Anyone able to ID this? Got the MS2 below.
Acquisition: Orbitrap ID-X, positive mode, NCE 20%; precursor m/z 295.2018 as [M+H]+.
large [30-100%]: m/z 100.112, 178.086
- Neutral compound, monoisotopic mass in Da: 294.1943
- Major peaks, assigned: 178.086 C10H12NO2+; 100.112 C6H14N+
- Which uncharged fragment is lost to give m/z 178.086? C6H15NO
- What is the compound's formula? C16H26N2O3
- Chemotaxonomic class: Benzene and substituted derivatives / Benzoic acids and derivatives
- Functional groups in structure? ester, tertiary amine, aniline nitrogen, benzene ring
- Connectivity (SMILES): CCCOc1cc(N)ccc1C(=O)OCCN(CC)CC
- What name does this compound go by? Propoxycaine
